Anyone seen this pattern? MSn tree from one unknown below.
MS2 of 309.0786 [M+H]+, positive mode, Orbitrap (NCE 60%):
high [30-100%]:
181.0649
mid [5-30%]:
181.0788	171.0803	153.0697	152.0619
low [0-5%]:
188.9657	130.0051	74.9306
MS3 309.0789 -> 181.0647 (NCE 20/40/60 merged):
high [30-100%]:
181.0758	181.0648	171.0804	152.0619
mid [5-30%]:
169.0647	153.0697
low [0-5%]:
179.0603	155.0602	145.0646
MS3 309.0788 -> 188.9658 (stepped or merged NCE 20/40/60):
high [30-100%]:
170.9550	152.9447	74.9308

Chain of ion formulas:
C18H14ClN2O+ -(C5H5ClN2)-> C13H9O+
Deduce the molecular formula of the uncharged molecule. C18H13ClN2O. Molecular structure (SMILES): O=C(Nc1ccc(Cl)cn1)c1ccc2c3c(cccc13)CC2.
